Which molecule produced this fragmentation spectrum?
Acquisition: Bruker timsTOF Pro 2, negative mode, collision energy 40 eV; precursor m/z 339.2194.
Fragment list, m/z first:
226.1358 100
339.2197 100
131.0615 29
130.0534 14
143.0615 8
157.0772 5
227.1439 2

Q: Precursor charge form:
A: [M-H]-
Q: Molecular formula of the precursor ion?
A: C20H27N4O-
Q: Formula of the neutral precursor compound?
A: C20H28N4O
Q: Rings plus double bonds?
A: 9
Q: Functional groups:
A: amide, tertiary amine, benzene ring, piperidine, imidazole
Q: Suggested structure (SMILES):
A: c1ccc2[nH]c(CC3CCN(CC(=O)N4CCCCC4)CC3)nc2c1
